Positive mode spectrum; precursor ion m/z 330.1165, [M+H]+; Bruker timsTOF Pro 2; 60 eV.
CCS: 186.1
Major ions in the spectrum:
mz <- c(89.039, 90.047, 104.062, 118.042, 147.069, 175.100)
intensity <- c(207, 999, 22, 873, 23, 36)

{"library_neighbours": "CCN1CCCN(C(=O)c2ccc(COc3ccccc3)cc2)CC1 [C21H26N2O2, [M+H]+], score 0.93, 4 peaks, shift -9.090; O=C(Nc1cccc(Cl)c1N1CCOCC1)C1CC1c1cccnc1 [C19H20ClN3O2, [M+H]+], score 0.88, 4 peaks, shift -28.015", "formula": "C18H19NO3S", "rdbe": "10", "smiles": "Cc1ccc(S(=O)(=O)Cc2ccc(C(=O)N3CCC3)cc2)cc1", "name": "1-{4-[(4-methylbenzenesulfonyl)methyl]benzoyl}azetidine"}
